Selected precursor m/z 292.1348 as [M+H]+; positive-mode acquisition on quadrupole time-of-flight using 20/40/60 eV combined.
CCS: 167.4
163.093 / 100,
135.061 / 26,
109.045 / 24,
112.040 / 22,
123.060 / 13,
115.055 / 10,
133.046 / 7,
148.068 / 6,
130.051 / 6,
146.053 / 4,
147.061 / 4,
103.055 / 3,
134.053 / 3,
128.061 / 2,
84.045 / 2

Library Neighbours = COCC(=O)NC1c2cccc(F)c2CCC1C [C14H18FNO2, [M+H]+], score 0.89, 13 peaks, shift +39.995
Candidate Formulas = C7H20F2N5O3P (+1.2 ppm), C16H18FNO3 (+1.6 ppm), C13H19F2NO4 (-2.4 ppm), C11H19ClFN5O (+4.5 ppm), C11H18F5NO2 (+6.0 ppm); 22 CHNOPSFCl formulas within 10 ppm
Formula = C16H18FNO3
Diagnostic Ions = 109.045 = fluorobenzyl
Groups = carboxylic acid, amide, benzene ring, aryl fluoride
Smiles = C(=O)(NC1c2cccc(F)c2CCC1C)C1CC1C(=O)O
